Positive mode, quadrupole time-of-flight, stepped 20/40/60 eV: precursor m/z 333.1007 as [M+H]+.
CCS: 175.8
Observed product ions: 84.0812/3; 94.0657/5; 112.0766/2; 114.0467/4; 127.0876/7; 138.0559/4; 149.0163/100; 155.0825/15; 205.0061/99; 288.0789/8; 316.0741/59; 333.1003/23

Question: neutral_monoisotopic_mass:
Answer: 332.0928
Question: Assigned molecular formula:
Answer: C17H17ClN2O3
Question: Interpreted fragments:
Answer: 316.0741 C17H15ClNO3+, 288.0789 C16H15ClNO2+, 205.0061 C11H6ClO2+, 155.0825 C7H11N2O2+, 149.0163 C9H6Cl+
Question: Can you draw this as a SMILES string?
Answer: NC(=O)C1CCCN(C(=O)c2ccc(-c3ccccc3Cl)o2)C1
